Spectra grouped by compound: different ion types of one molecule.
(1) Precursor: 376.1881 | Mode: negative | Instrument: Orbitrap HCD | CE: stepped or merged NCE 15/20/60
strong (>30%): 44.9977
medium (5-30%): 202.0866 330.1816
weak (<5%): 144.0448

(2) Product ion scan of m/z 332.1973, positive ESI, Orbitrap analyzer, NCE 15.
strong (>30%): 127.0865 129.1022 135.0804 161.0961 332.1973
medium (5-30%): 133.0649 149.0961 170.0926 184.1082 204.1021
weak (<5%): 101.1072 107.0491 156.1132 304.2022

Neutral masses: 331.1899 from 376.1881 as [M+HCOO]-; 331.1900 from 332.1973 as [M+H]+.
{"formula": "C18H25N3O3", "fragments": "from the [M+HCOO]- precursor, 330.1816 C18H24N3O3-, 202.0866 C12H12NO2-", "smiles": "CCOc1ccc(C2CC2NC(=O)N2CC(=O)N(C)C(C)C2)cc1"}
